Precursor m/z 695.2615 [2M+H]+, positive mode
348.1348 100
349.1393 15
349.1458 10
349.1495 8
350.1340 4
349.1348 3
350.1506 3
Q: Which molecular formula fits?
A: C20H17N3O3
Q: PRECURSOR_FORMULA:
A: C40H35N6O6+
Q: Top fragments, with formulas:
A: 348.1348 C20H18N3O3+
Q: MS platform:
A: Bruker timsTOF Pro 2
Q: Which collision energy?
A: 20 eV
Q: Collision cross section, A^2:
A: 265.7
